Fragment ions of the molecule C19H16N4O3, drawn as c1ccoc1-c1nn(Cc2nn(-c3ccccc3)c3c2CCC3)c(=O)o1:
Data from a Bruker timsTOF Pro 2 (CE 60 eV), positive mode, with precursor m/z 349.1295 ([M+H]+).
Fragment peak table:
156.0814 100
77.0389 92 C6H5+
197.1080 76 C13H13N2+
117.0577 73
130.0656 50
183.0915 38 C12H11N2+
182.0848 35 C12H10N2+
155.0663 34
104.0498 30 C7H6N+
167.0726 29
181.0768 29 C12H9N2+
128.0499 28
170.0968 27
142.0655 26
168.0690 26 C11H8N2+
169.0761 25 C11H9N2+
Ion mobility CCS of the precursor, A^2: 184.9
